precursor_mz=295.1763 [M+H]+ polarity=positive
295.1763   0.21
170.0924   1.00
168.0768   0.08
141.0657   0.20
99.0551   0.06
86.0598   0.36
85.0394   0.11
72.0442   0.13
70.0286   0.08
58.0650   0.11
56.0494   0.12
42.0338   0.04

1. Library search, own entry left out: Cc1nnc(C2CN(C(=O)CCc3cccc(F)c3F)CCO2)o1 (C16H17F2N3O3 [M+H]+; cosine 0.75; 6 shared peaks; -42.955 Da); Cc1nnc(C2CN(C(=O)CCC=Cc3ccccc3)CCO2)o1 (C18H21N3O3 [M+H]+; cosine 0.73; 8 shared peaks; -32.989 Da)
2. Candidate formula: C14H22N4O3
3. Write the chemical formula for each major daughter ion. 170.0924 C7H12N3O2+; 141.0657 C6H9N2O2+; 86.0598 C4H8NO+; 72.0442 C3H6NO+; 56.0494 C3H6N+
4. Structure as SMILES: C1CCC(CNC(=O)N2CCOC(c3nnc(C)o3)C2)C1
5. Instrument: Orbitrap ID-X, MSn scans merged into one pseudo-MS2
6. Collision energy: NCE 20/30/40/60 merged
